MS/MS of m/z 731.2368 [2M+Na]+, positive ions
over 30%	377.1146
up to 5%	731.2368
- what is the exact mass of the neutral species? 354.1249
- Elemental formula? C16H22N2O5S
- Which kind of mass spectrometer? Bruker timsTOF Pro 2
- CE: 20 eV
- Collision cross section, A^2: 252.9
